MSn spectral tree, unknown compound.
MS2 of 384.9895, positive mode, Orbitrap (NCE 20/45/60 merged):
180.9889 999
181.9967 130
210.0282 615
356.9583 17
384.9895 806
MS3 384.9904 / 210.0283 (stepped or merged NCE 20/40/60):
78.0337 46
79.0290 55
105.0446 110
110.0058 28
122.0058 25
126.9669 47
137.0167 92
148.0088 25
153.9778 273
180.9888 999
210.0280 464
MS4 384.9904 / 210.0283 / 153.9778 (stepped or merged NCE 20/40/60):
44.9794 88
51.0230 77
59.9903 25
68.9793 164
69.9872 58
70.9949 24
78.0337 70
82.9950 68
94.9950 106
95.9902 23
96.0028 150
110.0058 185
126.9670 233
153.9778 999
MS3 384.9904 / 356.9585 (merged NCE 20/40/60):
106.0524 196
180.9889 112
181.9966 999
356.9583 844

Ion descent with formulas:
C15H14ClN2O2S3+, minus C6H4ClO2S gives C9H10N2S2+
C15H14ClN2O2S3+, minus C2H4 gives C13H10ClN2O2S3+
ADDUCT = [M+H]+
FORMULA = C15H13ClN2O2S3
NAME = 2-CHLORO-N-[2-(ETHYLSULFANYL)-1,3-BENZOTHIAZOL-6-YL]BENZENE-1-SULFONAMIDE
SMILES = CCSc1nc2ccc(NS(=O)(=O)c3ccccc3Cl)cc2s1
